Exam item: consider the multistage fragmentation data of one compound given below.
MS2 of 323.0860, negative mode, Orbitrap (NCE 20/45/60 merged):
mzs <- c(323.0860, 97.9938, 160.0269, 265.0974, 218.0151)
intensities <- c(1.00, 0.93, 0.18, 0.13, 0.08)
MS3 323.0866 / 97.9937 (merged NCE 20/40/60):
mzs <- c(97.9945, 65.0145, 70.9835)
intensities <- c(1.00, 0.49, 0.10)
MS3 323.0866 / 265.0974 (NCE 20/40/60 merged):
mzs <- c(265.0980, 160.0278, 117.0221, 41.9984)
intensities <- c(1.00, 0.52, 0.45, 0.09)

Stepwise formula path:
C18H15N2O2S-, minus C15H13O2 gives C3H2N2S-
C18H15N2O2S-, minus C2H2S gives C16H13N2O2-
{"adduct": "[M-H]-", "formula": "C18H16N2O2S", "smiles": "O=C(Nc1nccs1)c1ccc(OCCc2ccccc2)cc1"}
